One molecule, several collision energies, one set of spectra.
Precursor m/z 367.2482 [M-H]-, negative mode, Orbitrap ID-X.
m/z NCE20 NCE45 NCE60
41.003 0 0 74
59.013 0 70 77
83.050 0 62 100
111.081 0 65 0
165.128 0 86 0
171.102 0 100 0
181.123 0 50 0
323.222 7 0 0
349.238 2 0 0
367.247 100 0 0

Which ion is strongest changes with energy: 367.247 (C21H35O5-) at the low end, 83.050 (C5H7O-) at the high end.
Q: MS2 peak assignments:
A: 181.123 C11H17O2-; 171.102 C9H15O3-; 165.128 C11H17O-; 111.081 C7H11O-; 83.050 C5H7O-; 59.013 C2H3O2-; 41.003 C2HO-
Q: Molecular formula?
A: C21H36O5
Q: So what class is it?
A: Eicosanoids
Q: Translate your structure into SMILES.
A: CCCCCC(C)(O)C=CC1C(O)CC(O)C1CC=CCCCC(=O)O
Q: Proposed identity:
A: Carboprost
